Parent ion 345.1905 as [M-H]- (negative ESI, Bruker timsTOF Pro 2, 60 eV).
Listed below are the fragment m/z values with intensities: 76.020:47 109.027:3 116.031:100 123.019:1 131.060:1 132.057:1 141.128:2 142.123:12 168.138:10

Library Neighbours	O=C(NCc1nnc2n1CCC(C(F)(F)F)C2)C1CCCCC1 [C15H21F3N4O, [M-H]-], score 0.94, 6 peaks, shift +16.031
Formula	C16H25F3N4O
Fragments	142.123 C8H16NO-
Smiles	CCCCC(CC)C(=O)NCc1nnc2n1CCC(C(F)(F)F)C2
